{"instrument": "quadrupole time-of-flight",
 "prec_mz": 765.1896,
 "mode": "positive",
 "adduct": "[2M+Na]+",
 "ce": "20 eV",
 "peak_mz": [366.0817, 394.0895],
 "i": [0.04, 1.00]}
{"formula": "C18H12F3N5O"}
